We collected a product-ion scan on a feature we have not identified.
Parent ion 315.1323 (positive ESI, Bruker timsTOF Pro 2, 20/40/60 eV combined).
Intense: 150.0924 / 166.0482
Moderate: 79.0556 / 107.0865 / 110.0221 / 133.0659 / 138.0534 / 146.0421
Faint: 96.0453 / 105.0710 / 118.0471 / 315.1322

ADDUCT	[M+H]+
FORMULA	C15H17F3N2O2
NAME	4-ethyl-N-[5-oxo-1-(2,2,2-trifluoroethyl)pyrrolidin-3-yl]benzamide
SMILES	CCc1ccc(C(=O)NC2CC(=O)N(CC(F)(F)F)C2)cc1
